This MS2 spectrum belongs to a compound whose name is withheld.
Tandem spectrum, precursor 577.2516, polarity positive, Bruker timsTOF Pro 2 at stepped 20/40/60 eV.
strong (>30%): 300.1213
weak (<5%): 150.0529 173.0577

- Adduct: [2M+Na]+
- Major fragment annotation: 300.1213 C15H19NNaO4+
- Formula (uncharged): C15H19NO4
- Translate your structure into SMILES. CC(C(=O)N1CCOCC1CC(=O)O)c1ccccc1
- Title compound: 2-[4-(2-phenylpropanoyl)morpholin-3-yl]acetic acid
